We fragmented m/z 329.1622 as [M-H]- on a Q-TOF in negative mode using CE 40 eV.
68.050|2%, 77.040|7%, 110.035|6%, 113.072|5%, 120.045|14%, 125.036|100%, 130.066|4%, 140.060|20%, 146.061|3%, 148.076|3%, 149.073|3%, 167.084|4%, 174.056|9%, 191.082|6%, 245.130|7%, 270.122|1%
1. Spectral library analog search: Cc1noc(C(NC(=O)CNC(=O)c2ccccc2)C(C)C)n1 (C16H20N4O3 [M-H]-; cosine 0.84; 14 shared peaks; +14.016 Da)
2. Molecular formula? C17H22N4O3
3. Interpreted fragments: 245.130 C14H17N2O2-, 191.082 C10H11N2O2-, 174.056 C10H8NO2-, 130.066 C9H8N-, 125.036 C5H5N2O2-, 120.045 C7H6NO-, 110.035 C4H4N3O-, 77.040 C6H5-
4. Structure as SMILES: Cc1noc(C(NC(=O)C(C)NC(=O)c2ccccc2)C(C)C)n1
